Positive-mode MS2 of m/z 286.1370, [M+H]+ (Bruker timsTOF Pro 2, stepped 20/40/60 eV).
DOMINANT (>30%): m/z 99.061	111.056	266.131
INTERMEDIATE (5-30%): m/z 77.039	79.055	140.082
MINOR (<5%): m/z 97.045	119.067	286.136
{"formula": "C13H17F2N3O2", "name": "5-[1-(3,3-difluorocyclohexanecarbonyl)azetidin-3-yl]-3-methyl-1,2,4-oxadiazole", "smiles": "C(=O)(C1CCCC(F)(F)C1)N1CC(c2nc(C)no2)C1"}
